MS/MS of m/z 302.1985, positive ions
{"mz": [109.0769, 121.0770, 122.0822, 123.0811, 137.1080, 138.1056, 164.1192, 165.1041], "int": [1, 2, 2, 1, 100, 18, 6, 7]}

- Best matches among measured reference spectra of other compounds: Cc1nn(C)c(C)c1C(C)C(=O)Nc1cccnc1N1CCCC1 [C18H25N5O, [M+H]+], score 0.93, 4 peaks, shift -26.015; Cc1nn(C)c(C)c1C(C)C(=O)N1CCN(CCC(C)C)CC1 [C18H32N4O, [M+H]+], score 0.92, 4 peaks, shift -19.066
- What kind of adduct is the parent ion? [M+H]+
- Monoisotopic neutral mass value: 301.1903
- Best-fit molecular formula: C16H23N5O
- Molecular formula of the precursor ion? C16H24N5O+
- Proposed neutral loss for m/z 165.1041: C7H11N3
- Top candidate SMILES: Cc1nn(C)c(C)c1C(C)C(=O)Nc1ccc(N(C)C)cn1
- Instrument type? Bruker timsTOF Pro 2
- CE: 40 eV
- CCS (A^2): 177.5
